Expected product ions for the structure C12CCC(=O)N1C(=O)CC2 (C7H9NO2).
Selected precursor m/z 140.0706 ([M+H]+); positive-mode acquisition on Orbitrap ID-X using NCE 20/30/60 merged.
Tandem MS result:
medium (5-30%):
41.0385 [C3H5+]	53.0384 [C4H5+]	55.0177 [C3H3O+]	69.0696 [C5H9+]	84.0441 [C4H6NO+]	97.0645 [C6H9O+]	122.0598 [C7H8NO+]
strong (30-100%):
140.0703 [C7H10NO2+]
